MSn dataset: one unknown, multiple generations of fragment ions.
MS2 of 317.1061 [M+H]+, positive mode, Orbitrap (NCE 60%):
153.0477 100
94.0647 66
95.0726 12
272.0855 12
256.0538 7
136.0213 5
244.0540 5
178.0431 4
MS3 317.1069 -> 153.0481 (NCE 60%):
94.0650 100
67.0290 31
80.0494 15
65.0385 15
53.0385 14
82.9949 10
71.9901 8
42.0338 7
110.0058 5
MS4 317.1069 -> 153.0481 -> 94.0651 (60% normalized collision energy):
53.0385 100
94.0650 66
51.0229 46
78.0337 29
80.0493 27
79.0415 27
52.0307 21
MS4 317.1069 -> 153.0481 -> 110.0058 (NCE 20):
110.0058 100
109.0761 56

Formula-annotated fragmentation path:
C15H17N4O2S+ -(C8H8N2O2)-> C7H9N2S+ -(CHNS)-> C6H8N+
C15H17N4O2S+ -(C8H8N2O2)-> C7H9N2S+ -(C2H5N)-> C5H4NS+
1. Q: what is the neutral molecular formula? C15H16N4O2S
2. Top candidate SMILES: Cc1cc(C)nc(SCC(=O)Nc2oc(C)c(C)c2C#N)n1
